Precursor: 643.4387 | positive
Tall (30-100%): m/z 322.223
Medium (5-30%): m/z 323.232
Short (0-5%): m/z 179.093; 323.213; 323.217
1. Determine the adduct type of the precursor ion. [2M+H]+
2. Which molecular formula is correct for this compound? C16H27N5O2
3. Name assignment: 3-{[1-(2-methoxyethyl)cyclobutyl]methyl}-1-(2-{5H,6H,7H-pyrrolo[2,1-c][1,2,4]triazol-3-yl}ethyl)urea
4. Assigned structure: COCCC1(CNC(=O)NCCc2nnc3n2CCC3)CCC1
5. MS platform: Bruker timsTOF Pro 2
6. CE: 20 eV
7. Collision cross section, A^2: 248.0
